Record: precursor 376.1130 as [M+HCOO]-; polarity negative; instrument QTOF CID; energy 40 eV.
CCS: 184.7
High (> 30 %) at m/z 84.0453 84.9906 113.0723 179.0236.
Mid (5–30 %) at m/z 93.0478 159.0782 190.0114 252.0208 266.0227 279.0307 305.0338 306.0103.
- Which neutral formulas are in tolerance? C9H22FN5O3S2 (0.0 ppm), C14H16F3N3O3 (+1.3 ppm), C14H19F2N3O2S (-5.5 ppm), C12H15F6N3O (+8.7 ppm); 57 CHNOPSFCl formulas within 10 ppm
- Formula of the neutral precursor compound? C14H16F3N3O3
- Product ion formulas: 113.0723 C5H9N2O-, 84.9906 CF3O-, 84.0453 C4H6NO-
- Does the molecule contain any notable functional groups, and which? amide; urea; benzene ring; trifluoromethyl
- What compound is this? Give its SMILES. CC(=O)NC1CN(C(=O)NCc2cccc(OC(F)(F)F)c2)C1
- Name: 3-acetamido-N-{[3-(trifluoromethoxy)phenyl]methyl}azetidine-1-carboxamide
